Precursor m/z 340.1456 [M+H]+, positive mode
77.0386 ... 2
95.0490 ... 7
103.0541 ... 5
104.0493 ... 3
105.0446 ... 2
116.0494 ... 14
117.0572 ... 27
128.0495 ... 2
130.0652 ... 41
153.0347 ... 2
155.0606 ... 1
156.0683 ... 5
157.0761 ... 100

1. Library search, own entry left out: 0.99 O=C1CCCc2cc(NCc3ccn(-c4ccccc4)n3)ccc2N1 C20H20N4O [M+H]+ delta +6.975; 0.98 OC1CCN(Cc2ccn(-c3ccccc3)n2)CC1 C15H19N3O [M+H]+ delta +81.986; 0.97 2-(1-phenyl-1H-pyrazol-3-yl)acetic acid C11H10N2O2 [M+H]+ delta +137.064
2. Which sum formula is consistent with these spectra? C19H18FN3O2
3. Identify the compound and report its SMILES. C(=O)(c1cccc(OC)c1F)N(C)Cc1ccn(-c2ccccc2)n1
4. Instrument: Orbitrap ID-X
5. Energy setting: 60% (normalized)
